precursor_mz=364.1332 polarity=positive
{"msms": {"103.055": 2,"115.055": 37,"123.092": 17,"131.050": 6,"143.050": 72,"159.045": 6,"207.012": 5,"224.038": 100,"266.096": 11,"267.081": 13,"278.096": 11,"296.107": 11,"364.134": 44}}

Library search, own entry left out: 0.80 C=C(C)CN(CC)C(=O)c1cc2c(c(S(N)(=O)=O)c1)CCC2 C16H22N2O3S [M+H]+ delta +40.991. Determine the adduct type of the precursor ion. [M+H]+. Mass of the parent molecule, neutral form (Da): 363.1253. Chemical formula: C17H21N3O4S. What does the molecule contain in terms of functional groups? amide; sulfonamide; benzene ring. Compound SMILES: NS(=O)(=O)c1cc(C(=O)N2CCN(C(=O)C3CC3)C2)cc2c1CCC2. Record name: 6-(3-cyclopropanecarbonylimidazolidine-1-carbonyl)-2,3-dihydro-1H-indene-4-sulfonamide. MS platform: Bruker timsTOF Pro 2. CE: 20/40/60 eV combined. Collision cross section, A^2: 181.2.
